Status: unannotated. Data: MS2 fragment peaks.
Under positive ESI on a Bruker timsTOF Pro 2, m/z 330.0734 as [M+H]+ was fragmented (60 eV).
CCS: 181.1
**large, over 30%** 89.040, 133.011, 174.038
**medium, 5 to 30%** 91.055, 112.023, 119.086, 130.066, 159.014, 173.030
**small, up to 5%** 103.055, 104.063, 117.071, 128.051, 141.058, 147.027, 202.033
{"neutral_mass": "329.0657", "precursor_ion": "C16H16N3OS2+", "fragments": "174.038 C10H8NS+, 173.030 C10H7NS+, 159.014 C9H5NS+, 130.066 C9H8N+, 112.023 C5H6NS+, 89.040 C7H5+", "formula": "C16H15N3OS2", "rdbe": "11", "groups": "amide; benzene ring; thiazole", "smiles": "Cc1nc(-c2cccc(C(=O)NC(C)c3nccs3)c2)cs1"}
